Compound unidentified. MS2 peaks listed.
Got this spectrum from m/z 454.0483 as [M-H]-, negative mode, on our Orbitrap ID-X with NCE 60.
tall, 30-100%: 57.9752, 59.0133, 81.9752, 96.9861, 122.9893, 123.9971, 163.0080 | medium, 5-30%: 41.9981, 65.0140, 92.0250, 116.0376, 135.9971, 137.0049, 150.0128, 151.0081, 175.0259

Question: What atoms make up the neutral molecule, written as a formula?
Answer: C16H17N5O7S2
Question: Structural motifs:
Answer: carboxylic acid; ester; amide; lactam; thioether; thiazole
Question: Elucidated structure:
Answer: CON=C(C(=O)NC1C(=O)N2C(C(=O)O)=C(COC(C)=O)CSC12)c1csc(N)n1
Question: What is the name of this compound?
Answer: cefotaxime
Question: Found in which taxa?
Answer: Melodinus khasianus, Melodinus cochinchinensis
